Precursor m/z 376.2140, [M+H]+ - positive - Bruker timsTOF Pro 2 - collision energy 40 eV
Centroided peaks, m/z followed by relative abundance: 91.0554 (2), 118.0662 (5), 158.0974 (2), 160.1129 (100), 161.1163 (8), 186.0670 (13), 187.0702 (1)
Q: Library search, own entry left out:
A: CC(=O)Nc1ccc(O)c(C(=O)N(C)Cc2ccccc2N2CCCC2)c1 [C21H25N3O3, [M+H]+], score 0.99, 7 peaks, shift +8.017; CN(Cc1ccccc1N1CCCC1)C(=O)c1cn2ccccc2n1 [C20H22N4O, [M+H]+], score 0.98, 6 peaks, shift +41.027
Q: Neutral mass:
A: 375.2059
Q: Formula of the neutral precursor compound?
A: C22H25N5O
Q: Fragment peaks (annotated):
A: 186.0670 C10H8N3O+, 160.1129 C11H14N+, 118.0662 C8H8N+
Q: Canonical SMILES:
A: Cc1c(C(=O)N(C)Cc2ccccc2N2CCCC2)cnn1-c1ccccn1
